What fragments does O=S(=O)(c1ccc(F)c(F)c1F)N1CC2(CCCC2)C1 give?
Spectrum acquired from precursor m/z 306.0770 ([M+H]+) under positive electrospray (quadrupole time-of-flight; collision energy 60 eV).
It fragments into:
peak_mz  Rel. Int.
77.0393  0.04
81.0139  0.56
91.0546  0.03
95.0860  0.06
119.0110  0.43
129.0151  0.02
131.0109  1.00
147.0059  0.29
159.0173  0.34
